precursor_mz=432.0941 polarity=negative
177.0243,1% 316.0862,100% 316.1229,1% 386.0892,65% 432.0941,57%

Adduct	[M+HCOO]-
Candidate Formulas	C17H17ClF3N3O2 (-0.6 ppm), C17H19F2NO5S (+1.8 ppm), C18H20F3NOS2 (+5.3 ppm), C10H20F3NO11 (-7.6 ppm), C11H18FN3O11 (+8.7 ppm); 147 CHNOPSFCl formulas within 10 ppm
Formula	C17H17ClF3N3O2
Fragments	386.0892 C17H16ClF3N3O2-; 316.0862 C16H15ClN3O2-
Name	1-[1-(3-chlorophenyl)-1H-pyrazole-4-carbonyl]-4-(trifluoromethyl)azepan-4-ol
Smiles	Clc1cccc(-n2cc(C(=O)N3CCCC(O)(C(F)(F)F)CC3)cn2)c1
Instrument	Bruker timsTOF Pro 2
Collision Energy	20 eV
Ccs	191.4
